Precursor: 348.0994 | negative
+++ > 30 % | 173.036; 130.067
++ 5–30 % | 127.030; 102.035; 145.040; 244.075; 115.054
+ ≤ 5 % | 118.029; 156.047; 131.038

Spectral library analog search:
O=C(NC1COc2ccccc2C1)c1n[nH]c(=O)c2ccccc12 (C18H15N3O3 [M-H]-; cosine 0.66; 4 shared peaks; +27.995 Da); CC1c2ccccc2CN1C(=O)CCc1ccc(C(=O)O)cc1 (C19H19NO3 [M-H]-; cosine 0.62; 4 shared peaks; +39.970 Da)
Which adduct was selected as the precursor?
[M-H]-
Neutral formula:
C19H15N3O4
Any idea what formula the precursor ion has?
C19H14N3O4-
Fragment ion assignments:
173.036 C9H5N2O2-; 130.067 C9H8N-; 127.030 C8H3N2-
Structural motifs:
carboxylic acid, amide, benzene ring
Structure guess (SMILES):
O=C(NC1(C(=O)O)Cc2ccccc2C1)c1n[nH]c(=O)c2ccccc12
Which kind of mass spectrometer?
Bruker timsTOF Pro 2
Collision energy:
40 eV
CCS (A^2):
189.1
